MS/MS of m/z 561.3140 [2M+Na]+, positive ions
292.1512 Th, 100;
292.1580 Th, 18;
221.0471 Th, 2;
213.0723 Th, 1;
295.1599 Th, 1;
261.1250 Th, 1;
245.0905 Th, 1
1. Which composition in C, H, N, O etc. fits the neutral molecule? C14H23NO4
2. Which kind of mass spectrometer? Bruker timsTOF Pro 2
3. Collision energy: 40 eV
4. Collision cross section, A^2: 224.8
